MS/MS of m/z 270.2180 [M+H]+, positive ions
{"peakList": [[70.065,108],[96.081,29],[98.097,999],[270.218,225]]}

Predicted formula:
C14H27N3O2
Which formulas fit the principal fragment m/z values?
98.097 C6H12N+, 70.065 C4H8N+
Substructure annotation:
amide, alcohol, tertiary amine, piperidine, piperazine
Structure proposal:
CN1CCCC(N2CCN(C(=O)C(C)(C)O)CC2)C1
Instrument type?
Bruker timsTOF Pro 2
Collision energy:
20/40/60 eV combined
Collision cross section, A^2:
161.3
